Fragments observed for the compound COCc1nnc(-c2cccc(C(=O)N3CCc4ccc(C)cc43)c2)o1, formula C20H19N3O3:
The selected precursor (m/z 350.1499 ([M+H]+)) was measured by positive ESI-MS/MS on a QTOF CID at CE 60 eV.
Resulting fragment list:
m/z 90.0344: 100; 118.0295: 41; 189.0662: 15; 217.0608: 8; 102.0469: 8; 77.0389: 7; 103.0545: 7; 130.0355: 7; 131.0494: 7; 63.0234: 3; 102.0342: 3; 220.0757: 3; 133.0295: 3; 117.0579: 2
Ion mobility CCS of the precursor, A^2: 188.6
